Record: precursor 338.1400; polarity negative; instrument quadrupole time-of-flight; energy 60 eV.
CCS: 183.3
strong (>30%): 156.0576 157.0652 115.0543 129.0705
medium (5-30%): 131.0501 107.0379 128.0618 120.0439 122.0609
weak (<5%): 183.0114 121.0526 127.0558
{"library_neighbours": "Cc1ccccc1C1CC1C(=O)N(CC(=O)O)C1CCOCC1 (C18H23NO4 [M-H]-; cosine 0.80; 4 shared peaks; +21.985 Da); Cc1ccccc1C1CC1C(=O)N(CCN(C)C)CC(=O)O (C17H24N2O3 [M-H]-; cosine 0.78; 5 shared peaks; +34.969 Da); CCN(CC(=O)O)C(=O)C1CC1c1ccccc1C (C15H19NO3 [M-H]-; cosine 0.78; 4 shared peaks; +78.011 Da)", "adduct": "[M-H]-", "formula": "C20H21NO4", "smiles": "COc1ccccc1N(C)C(=O)CC1(C(=O)O)Cc2ccccc2C1"}
